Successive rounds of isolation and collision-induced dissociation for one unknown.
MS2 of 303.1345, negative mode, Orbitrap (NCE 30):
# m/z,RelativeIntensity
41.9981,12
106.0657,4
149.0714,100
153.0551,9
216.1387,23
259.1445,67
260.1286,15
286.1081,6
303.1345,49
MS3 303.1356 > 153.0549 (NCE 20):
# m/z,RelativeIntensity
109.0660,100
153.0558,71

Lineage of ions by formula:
C16H19N2O4- -(C8H10N2O)-> C8H9O3-
Q: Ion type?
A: [M-H]-
Q: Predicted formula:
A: C16H20N2O4
Q: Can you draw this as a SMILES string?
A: NC(=O)Cc1ccc(NC(=O)C2CCCC(C(=O)O)C2)cc1
